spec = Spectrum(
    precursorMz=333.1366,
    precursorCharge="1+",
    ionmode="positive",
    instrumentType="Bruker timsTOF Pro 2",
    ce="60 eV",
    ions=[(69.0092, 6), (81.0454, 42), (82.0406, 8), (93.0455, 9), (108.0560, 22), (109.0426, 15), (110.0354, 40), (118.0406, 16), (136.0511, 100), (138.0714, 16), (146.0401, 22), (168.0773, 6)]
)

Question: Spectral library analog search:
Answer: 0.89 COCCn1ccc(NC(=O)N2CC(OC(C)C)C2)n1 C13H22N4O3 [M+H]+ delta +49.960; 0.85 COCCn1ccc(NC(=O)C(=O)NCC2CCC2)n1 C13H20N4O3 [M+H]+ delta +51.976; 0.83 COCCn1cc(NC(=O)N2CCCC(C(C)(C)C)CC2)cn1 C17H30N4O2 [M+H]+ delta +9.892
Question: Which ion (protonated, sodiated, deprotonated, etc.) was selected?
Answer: [M+H]+
Question: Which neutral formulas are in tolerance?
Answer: C16H17FN4O3 (+2.6 ppm), C14H19F3N4S (+3.2 ppm), C12H16N10S (+4.0 ppm), C11H23F2N2O5P (-5.8 ppm), C13H27ClFO4P (-7.9 ppm); 66 CHNOPSFCl formulas within 10 ppm
Question: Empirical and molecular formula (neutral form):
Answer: C16H17FN4O3
Question: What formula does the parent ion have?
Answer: C16H18FN4O3+
Question: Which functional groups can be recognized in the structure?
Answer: amide, methoxy, benzene ring, pyrazole, aryl fluoride
Question: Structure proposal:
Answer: COCCn1ccc(NC(=O)C(=O)N2CCc3cccc(F)c32)n1
